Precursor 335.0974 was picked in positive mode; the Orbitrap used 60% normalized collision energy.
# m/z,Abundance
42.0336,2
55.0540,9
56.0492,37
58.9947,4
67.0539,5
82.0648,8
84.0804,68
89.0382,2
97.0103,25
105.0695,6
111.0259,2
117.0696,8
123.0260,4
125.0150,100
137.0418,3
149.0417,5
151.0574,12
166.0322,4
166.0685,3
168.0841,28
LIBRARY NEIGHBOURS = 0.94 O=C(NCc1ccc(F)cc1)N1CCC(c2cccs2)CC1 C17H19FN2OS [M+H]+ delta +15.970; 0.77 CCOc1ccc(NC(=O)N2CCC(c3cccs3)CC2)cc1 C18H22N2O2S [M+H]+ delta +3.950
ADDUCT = [M+H]+
NEUTRAL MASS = 334.0907
FORMULA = C17H19ClN2OS
SMILES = O=C(NCc1ccc(Cl)cc1)N1CCC(c2ccsc2)CC1
